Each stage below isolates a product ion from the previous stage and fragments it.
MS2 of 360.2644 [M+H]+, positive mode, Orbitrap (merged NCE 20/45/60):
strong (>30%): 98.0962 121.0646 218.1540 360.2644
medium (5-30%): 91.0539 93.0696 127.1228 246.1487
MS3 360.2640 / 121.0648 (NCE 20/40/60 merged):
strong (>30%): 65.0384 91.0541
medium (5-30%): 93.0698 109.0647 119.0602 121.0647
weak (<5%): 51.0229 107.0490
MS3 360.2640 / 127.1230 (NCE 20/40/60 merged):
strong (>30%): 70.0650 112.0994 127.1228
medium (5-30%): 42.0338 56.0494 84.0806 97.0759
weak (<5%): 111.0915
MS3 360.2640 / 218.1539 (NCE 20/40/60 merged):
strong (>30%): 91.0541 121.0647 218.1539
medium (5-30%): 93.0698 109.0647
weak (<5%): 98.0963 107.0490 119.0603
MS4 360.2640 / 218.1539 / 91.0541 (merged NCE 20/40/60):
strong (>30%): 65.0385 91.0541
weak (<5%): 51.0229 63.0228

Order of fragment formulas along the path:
C21H34N3O2+, minus C13H25N3O gives C8H9O+
C21H34N3O2+, minus C14H19NO2 gives C7H15N2+
C21H34N3O2+, minus C7H14N2O gives C14H20NO+, minus C7H13NO gives C7H7+
FORMULA: C21H33N3O2
SMILES: Cc1ccccc1OCC(=O)N1CCC(CN2CCN(C)CC2C)CC1
